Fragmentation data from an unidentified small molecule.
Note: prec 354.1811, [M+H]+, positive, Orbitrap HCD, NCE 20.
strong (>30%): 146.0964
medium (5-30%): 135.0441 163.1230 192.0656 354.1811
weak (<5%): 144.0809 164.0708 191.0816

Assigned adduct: [M+H]+. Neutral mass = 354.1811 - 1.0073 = 353.1738 Da.
Got 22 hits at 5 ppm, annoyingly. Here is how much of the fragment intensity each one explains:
C20H23N3O3 -0.3 ppm, 100%
C14H24N7O2P +2.6 ppm, 93%
C17H24FN3O4 -3.6 ppm, 100%
C13H20FN9O2 +4.0 ppm, 93%
Equal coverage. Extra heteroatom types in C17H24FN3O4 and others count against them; C20H23N3O3 stands (-0.3 ppm, RDBE 11).
Major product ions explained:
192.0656 C10H10NO3+, loss of C10H14N2
163.1230 C10H15N2+, loss of C10H9NO3
146.0964 C10H12N+, loss of C10H12N2O3
135.0441 C8H7O2+, loss of C12H17N3O; methylenedioxybenzyl or methoxybenzoyl
Fragment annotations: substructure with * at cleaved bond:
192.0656 *C(=O)CNC(=O)c1ccccc1OC
163.1230 *NC1CN(C)Cc2ccccc21
146.0964 *C1CN(C)Cc2ccccc21
135.0441 *C(=O)c1ccccc1OC
Candidate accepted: COc1ccccc1C(=O)NCC(=O)NC1CN(C)Cc2ccccc21, C20H23N3O3.
